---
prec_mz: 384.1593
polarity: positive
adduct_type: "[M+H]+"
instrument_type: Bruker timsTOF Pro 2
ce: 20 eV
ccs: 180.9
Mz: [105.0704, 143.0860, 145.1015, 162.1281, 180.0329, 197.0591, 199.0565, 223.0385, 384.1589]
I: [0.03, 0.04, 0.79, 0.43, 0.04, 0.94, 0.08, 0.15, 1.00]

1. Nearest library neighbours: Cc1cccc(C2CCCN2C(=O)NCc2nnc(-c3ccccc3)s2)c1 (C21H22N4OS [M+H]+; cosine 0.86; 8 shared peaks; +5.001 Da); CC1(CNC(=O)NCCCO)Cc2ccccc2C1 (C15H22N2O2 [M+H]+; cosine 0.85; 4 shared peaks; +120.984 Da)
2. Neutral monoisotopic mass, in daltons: 383.1513
3. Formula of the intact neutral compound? C20H22ClN5O
4. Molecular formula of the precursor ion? C20H23ClN5O+
5. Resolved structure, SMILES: Cc1ccc(CC2CN(C(=O)NCCc3cnc4c(Cl)cnn4c3)C2)cc1
